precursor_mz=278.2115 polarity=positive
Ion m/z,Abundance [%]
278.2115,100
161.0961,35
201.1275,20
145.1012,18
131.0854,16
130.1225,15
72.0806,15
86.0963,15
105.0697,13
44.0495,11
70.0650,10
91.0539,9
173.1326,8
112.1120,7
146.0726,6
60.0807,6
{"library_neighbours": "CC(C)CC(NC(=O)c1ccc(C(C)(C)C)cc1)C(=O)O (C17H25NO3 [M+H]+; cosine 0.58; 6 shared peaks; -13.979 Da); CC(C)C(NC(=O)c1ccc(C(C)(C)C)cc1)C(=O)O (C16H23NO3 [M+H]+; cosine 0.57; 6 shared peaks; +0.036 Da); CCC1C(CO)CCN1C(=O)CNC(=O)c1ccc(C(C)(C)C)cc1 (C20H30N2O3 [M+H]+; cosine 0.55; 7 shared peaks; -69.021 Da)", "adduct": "[M+H]+", "formula": "C17H27NO2", "fragments": "201.1275 C14H17O+, 161.0961 C11H13O+, 145.1012 C11H13+", "diagnostic_ions": "91.0539 = benzyl/tropylium", "smiles": "Cc1ccc(OCC(O)C(C)NC(C)C)c2c1CCC2", "name": "Zenidolol", "instrument": "Orbitrap ID-X, MSn scans merged into one pseudo-MS2", "collision_energy": "stepped or merged NCE 20/40/45/60"}
